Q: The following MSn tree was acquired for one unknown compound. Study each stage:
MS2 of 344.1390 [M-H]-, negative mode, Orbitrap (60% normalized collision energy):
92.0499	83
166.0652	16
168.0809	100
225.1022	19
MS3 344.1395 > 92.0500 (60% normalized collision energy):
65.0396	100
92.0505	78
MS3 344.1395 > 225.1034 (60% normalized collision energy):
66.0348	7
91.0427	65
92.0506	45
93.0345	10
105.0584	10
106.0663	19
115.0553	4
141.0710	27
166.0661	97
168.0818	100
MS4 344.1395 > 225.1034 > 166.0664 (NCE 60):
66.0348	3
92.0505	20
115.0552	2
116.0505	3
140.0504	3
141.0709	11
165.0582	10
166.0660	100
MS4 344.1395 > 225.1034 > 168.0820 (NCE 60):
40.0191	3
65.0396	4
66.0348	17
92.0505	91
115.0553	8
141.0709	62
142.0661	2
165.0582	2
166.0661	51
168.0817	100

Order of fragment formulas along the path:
C21H18N3O2- -(C15H12N2O2)-> C6H6N-
C21H18N3O2- -(C7H5NO)-> C14H13N2O- -(C2H5NO)-> C12H8N-
C21H18N3O2- -(C7H5NO)-> C14H13N2O- -(C2H3NO)-> C12H10N-
1. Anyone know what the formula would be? C21H19N3O2
2. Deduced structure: CN(C(=O)c1cccc(NC(=O)Nc2ccccc2)c1)c1ccccc1
